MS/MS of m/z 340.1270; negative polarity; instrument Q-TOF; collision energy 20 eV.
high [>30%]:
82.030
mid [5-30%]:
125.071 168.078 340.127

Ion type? [M-H]-. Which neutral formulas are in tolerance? C13H19N5O6 (+2.2 ppm), C16H18F3N3O2 (-2.4 ppm), C12H14F3N9 (+5.4 ppm); 57 CHNOPSFCl formulas within 10 ppm. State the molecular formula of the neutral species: C16H18F3N3O2. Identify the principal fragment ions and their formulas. 168.078 C7H10N3O2-, 125.071 C6H9N2O-, 82.030 C4H4NO-. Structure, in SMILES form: Cc1cc(CN(C)C(=O)NC(Cc2ccccc2)C(F)(F)F)no1.
